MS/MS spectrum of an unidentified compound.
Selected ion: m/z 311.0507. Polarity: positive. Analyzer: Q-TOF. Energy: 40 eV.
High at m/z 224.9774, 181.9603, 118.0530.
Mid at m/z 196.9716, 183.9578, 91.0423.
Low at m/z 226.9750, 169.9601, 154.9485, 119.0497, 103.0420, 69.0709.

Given [M+H]+, one obtains M = 311.0507 - 1.0073 = 310.0434 Da.
The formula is C12H15BrN4O (+1.6 ppm, RDBE 7).
Key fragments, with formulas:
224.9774 C7H6BrN4+, loss of C5H10O
69.0709 C5H9+, loss of C7H7BrN4O
ID: CC(C)(O)CCn1nnc(-c2ccc(Br)cc2)n1  FORMULA: C12H15BrN4O
